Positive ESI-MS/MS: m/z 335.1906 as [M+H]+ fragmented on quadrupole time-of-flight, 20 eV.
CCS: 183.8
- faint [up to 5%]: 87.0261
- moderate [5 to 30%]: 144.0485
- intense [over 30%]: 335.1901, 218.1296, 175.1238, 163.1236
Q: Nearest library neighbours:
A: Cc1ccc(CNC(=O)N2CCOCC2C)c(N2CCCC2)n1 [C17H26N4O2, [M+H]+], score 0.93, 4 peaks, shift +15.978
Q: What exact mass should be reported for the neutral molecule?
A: 334.1827
Q: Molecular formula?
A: C17H26N4OS
Q: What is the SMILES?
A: Cc1ccc(CNC(=O)N(C)C2CCSC2)c(N2CCCC2)n1
